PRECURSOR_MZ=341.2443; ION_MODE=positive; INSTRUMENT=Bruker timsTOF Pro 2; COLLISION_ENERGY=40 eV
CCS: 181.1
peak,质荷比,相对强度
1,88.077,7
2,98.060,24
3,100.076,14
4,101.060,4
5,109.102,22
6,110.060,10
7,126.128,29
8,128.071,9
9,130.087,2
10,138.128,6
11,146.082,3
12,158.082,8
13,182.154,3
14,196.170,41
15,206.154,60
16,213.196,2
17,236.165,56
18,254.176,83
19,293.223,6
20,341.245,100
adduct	[M+H]+
neutral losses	C4H9NO (morpholine) to 254.176
formula	C18H32N2O4
smiles	O=C(NCC1(CN2CCOCC2)CCCCC1)C1(O)CCOCC1
